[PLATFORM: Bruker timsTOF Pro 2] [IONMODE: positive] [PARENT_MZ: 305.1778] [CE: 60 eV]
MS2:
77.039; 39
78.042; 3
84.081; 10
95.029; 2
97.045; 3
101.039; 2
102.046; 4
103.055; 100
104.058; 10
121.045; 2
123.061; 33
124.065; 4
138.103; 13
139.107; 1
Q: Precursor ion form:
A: [M+H]+
Q: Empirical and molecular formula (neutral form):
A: C16H21FN4O
Q: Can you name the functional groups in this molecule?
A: amide; benzene ring; aryl fluoride
Q: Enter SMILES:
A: CC(C(=O)NCc1n[nH]c(C(C)(C)C)n1)c1ccccc1F
Q: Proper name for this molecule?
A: N-[(5-tert-butyl-1H-1,2,4-triazol-3-yl)methyl]-2-(2-fluorophenyl)propanamide
